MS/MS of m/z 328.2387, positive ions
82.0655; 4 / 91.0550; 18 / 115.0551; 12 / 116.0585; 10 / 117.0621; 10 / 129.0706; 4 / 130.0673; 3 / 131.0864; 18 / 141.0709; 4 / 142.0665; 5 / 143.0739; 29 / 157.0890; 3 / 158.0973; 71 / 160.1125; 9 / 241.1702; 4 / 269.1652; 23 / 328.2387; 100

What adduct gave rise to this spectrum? [M+H]+
Neutral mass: 327.2311
Formulas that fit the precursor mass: C20H29N3O (+1.1 ppm), C17H30FN3O2 (-2.4 ppm), C15H29F4N3 (+5.1 ppm), C12H30FN5O4 (+9.9 ppm); 12 CHNOPSFCl formulas within 10 ppm
Predicted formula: C20H29N3O
Is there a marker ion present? 91.0550 = benzyl/tropylium
What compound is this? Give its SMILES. CC(C)NC(=O)C1CCN(Cc2ccccc2C(C)(C)C#N)CC1
Identified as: 1-{[2-(1-cyano-1-methylethyl)phenyl]methyl}-N-(propan-2-yl)piperidine-4-carboxamide
Instrument: Bruker timsTOF Pro 2
CE: stepped 20/40/60 eV
Collision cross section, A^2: 181.5
